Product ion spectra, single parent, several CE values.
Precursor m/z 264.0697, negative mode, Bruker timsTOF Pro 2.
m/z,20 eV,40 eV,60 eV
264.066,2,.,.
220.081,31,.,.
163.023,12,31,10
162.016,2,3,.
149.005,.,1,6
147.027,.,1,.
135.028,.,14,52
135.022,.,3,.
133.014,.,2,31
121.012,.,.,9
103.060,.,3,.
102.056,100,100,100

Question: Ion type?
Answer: [M-H]-
Question: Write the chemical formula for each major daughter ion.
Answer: 220.081 C12H14NOS-, 163.023 C9H7OS-, 135.028 C8H7S-, 133.014 C8H5S-, 102.056 C4H8NO2-
Question: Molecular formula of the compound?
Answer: C13H15NO3S
Question: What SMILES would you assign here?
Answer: CCN(CC(=O)O)C(=O)C1CSc2ccccc21
